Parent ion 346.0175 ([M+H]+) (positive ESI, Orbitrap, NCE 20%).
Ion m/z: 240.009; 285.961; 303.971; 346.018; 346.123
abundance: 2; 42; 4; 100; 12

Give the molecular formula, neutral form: C13H13Cl2N3O2S. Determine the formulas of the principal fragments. 303.971 C10H8Cl2N3O2S+, 285.961 C10H6Cl2N3OS+. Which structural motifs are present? sulfone, aniline nitrogen, benzene ring, pyrimidine, aryl chloride. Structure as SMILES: CC(C)S(=O)(=O)c1ccccc1Nc1nc(Cl)ncc1Cl.
